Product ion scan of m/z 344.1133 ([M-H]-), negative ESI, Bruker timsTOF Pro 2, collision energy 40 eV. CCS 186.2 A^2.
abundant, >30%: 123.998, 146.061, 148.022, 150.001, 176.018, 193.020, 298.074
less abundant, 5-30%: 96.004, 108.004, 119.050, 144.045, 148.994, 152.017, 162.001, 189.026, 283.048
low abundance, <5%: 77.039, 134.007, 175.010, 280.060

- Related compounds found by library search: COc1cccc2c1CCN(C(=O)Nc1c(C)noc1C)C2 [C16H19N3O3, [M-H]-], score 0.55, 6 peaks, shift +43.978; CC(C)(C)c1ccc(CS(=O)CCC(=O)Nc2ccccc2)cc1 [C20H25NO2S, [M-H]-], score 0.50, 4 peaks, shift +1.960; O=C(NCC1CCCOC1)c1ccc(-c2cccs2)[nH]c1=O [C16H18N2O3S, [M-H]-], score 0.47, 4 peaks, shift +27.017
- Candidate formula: C19H20FNO2S
- Fragmentation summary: 193.020 C9H7NO2S-, 176.018 C9H6NOS-, 146.061 C9H8NO-
- What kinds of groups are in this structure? amide, benzene ring, aryl fluoride
- Write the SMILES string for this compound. CCS(=O)c1ccccc1C(=O)NC1CC(c2ccc(F)cc2)C1
- Any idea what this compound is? 2-(ethanesulfinyl)-N-[(1r,3r)-3-(4-fluorophenyl)cyclobutyl]benzamide
